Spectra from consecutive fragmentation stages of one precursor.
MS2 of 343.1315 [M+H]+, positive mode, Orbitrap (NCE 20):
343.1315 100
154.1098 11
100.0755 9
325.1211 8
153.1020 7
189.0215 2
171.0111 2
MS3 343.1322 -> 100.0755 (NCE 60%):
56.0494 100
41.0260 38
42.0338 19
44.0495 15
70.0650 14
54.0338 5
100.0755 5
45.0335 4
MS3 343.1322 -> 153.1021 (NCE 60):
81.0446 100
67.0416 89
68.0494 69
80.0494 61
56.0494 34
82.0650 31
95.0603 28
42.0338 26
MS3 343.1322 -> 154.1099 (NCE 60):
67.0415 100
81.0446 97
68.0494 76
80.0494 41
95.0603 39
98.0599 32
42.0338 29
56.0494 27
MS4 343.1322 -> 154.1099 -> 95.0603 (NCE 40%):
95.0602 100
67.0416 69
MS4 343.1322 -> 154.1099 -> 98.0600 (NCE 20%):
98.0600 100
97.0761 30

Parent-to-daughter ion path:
C15H23N2O5S+ -(C10H13NO4S)-> C5H10NO+
C15H23N2O5S+ -(C7H10O4S)-> C8H13N2O+
C15H23N2O5S+ -(C7H9O4S)-> C8H14N2O+ -(C3H7O)-> C5H7N2+
C15H23N2O5S+ -(C7H9O4S)-> C8H14N2O+ -(C3H6N)-> C5H8NO+
Formula: C15H22N2O5S
Smiles: COc1ccccc1S(=O)(=O)N1CC(O)C(N2CCOCC2)C1
